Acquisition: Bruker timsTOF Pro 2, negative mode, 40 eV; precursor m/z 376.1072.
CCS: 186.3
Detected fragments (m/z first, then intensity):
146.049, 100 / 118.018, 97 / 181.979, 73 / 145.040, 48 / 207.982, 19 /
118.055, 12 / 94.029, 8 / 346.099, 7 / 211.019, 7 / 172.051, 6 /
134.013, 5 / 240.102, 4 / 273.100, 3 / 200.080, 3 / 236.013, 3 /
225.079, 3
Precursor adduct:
[M-H]-
Neutral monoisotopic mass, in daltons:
377.1158
Calculated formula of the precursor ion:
C16H18N5O4S-
Formula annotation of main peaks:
346.099 C15H16N5O3S-; 207.982 C7H2N3O3S-; 118.055 C7H6N2-; 94.029 C5H4NO-
Formula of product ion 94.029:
C5H4NO-
Losses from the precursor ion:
CH2O (formaldehyde) to 346.099
Empirical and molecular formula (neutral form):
C16H19N5O4S
Unsaturation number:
10
Annotated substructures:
sulfonamide, pyridine, pyrazole
Deduced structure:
c12ncc(S(=O)(=O)NC3CCOC3c3cnn(C)c3)cc1c(CC)no2
